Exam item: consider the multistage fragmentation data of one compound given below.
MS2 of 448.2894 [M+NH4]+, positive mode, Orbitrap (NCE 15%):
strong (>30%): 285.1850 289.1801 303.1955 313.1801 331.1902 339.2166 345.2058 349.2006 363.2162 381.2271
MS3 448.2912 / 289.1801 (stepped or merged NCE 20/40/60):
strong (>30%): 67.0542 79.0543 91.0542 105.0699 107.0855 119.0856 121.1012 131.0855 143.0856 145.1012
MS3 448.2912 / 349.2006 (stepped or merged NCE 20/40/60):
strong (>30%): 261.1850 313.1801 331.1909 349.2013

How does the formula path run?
C22H42NO8+, minus C4H17NO5 gives C18H25O3+
C22H42NO8+, minus C2H13NO3 gives C20H29O5+
{"formula": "C22H38O8", "class": "Carbohydrates and carbohydrate conjugates", "smiles": "C12CC(O)C(O)C3(CO3)C1(C)CCC(C)C2(C)CCC1(O)C(OC)OC(OC)C1O"}
